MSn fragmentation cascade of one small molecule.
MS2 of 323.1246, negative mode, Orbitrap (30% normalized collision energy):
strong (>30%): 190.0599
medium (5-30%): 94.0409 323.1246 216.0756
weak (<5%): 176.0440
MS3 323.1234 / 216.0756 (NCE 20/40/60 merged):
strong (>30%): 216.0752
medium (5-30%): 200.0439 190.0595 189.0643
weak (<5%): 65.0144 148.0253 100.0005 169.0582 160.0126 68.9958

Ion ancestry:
C14H14F3N6-, minus C5H5N3 gives C9H9F3N3-
adduct: [M-H]-
formula: C14H15F3N6
smiles: C1C(N(C)c2cc(C(F)(F)F)nc(C)n2)CN1c1cnccn1
